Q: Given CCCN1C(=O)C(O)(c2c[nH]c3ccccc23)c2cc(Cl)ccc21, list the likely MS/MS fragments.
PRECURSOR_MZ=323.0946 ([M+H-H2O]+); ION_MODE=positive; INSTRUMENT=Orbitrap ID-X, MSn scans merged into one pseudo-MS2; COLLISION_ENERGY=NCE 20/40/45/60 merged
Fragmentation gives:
mass=323.094, height=100 C19H16ClN2O+
mass=294.056, height=8 C17H11ClN2O+
mass=281.048, height=31 C16H10ClN2O+
mass=266.060, height=28
mass=265.053, height=15 C16H10ClN2+
mass=253.053, height=6 C15H10ClN2+
mass=246.079, height=8 C16H10N2O+
mass=245.071, height=8 C16H9N2O+
mass=232.100, height=6 C16H12N2+
mass=231.092, height=10 C16H11N2+
mass=218.084, height=23 C15H10N2+
mass=191.073, height=6 C14H9N+
